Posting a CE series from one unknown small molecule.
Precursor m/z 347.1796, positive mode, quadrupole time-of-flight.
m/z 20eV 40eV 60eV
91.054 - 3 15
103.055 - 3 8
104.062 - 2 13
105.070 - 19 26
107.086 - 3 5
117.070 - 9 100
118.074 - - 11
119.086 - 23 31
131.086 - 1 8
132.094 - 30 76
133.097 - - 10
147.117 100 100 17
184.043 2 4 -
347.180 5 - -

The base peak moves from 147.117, C11H15+, at the lowest energy to 117.070, C9H9+, at the highest.
adduct	[M+H]+
fragments	147.117 C11H15+, 132.094 C10H12+, 119.086 C9H11+, 117.070 C9H9+, 105.070 C8H9+, 104.062 C8H8+, 91.054 C7H7+
formula	C19H26N2O2S
smiles	C(C)(NCc1ccc(C(C)(C)C)cc1)c1cccc(S(N)(=O)=O)c1
name	3-(1-{[(4-tert-butylphenyl)methyl]amino}ethyl)benzene-1-sulfonamide
